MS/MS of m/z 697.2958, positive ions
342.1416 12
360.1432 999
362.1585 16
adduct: [2M+Na]+
neutral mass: 337.1539
formula: C18H19N5O2
fragments: 360.1432 C18H19N5NaO2+
instrument: Bruker timsTOF Pro 2
collision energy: 20 eV
ccs: 252.7
